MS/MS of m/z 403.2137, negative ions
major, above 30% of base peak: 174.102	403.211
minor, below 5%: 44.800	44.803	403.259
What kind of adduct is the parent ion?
[M-H]-
If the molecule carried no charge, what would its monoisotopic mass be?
404.2212
Candidate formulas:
C16H29F5N4O2 (-0.2 ppm), C18H35F3O4S (+0.4 ppm), C24H28N4O2 (-0.6 ppm), C21H37FO2S2 (-2.3 ppm), C13H31ClF2N8O2 (-4.2 ppm); 37 CHNOPSFCl formulas within 5 ppm
Elemental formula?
C24H28N4O2
Structural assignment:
O=C(NCCCc1nc2ccccc2[nH]1)C(CC(C)C)N1Cc2ccccc2C1=O
Which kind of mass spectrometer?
Orbitrap ID-X
Collision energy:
NCE 20
